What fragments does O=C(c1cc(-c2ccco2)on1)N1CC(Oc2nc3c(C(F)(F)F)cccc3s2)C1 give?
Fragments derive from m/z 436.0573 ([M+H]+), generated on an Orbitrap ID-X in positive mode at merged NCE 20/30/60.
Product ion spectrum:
53.0383:11 81.0331:100 82.0284:8[C4H4NO+] 95.0123:15 180.0111:8 180.0291:16 210.0185:16 217.0609:28[C11H9N2O3+] 230.0247:9 232.0039:8[C9H5F3NOS+] 258.0197:14 436.0573:15[C19H13F3N3O4S+]
